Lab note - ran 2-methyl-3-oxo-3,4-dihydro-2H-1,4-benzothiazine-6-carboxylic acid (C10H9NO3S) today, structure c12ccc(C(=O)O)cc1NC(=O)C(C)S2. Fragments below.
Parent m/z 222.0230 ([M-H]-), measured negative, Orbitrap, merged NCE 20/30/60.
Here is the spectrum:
94.996,17 120.999,9[C6H3NS-] 122.007,2[C6H4NS-] 140.017,14[C6H6NOS-] 163.009,3[C8H5NOS-] 178.033,100[C9H8NOS-]
222.022,17[C10H8NO3S-]
